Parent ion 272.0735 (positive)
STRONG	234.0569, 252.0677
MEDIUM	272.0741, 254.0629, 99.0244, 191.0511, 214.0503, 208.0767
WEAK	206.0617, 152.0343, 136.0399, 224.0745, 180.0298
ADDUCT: [M+H]+
FORMULA: C12H11F2NO4
SMILES: FC1(F)CC(C(=O)Nc2ccc(O)c(C(=O)O)c2)C1
NAME: 5-(3,3-difluorocyclobutaneamido)-2-hydroxybenzoic acid
INSTRUMENT: Bruker timsTOF Pro 2
COLLISION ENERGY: 20 eV
CCS: 158.6
